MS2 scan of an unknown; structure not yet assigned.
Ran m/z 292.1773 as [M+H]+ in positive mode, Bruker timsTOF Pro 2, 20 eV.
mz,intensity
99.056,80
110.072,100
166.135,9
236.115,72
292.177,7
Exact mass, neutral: 291.1695
Formula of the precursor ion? C14H22N5O2+
Major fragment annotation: 236.115 C10H14N5O2+, 166.135 C9H16N3+, 110.072 C5H8N3+, 99.056 C4H7N2O+
Which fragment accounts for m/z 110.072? C5H8N3+
Which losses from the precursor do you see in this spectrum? C4H8 (butene) to 236.115
Formula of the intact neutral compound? C14H21N5O2
Rings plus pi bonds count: 7
Functional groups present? amide, pyrazole
Best-matching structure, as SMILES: Cc1cc(NC(=O)C(C)Nc2cnn(C(C)(C)C)c2)on1
Name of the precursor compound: 2-[(1-tert-butyl-1H-pyrazol-4-yl)amino]-N-(3-methyl-1,2-oxazol-5-yl)propanamide
